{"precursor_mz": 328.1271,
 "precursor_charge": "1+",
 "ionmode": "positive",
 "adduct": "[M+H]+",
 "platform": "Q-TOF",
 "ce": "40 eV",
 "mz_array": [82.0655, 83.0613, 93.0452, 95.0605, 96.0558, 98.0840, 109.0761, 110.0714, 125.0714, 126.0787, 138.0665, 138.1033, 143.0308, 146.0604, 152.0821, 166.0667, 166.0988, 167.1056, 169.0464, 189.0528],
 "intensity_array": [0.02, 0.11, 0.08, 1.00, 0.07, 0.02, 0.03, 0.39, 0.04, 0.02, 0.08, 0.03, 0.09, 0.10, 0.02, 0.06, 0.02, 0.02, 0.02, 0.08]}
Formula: C15H16F3N3O2
Smiles: Cc1n[nH]cc1CNC(=O)C(C)Oc1ccccc1C(F)(F)F
